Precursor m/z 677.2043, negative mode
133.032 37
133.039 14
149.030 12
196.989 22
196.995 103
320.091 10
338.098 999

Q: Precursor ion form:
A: [2M-H]-
Q: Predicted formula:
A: C15H18FN3O3S
Q: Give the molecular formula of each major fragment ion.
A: 133.032 C5H9O2S-
Q: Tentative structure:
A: NC(=O)CC1CCCN(S(=O)(=O)c2c[nH]c3cccc(F)c23)C1
Q: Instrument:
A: Bruker timsTOF Pro 2
Q: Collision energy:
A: 60 eV
Q: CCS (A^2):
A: 241.7
